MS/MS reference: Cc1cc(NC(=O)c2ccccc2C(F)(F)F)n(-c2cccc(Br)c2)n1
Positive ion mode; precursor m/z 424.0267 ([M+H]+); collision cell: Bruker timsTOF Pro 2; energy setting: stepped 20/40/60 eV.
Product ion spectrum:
* m/z 145.027: 0.54 C7H4F3+
* m/z 173.022: 1.00 C8H4F3O+
* m/z 284.082: 0.07
* m/z 285.089: 0.10
* m/z 404.020: 0.10 C18H13BrF2N3O+
* m/z 424.027: 0.53 C18H14BrF3N3O+
CCS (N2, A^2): 182.8
